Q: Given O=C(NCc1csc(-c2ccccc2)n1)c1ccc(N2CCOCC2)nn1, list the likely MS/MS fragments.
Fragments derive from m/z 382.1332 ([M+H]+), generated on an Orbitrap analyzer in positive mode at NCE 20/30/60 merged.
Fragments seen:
strong (>30%): 70.995 174.037 [C10H8NS+] 382.133 [C19H20N5O2S+]
medium (5-30%): 44.979 104.049 136.076 164.070
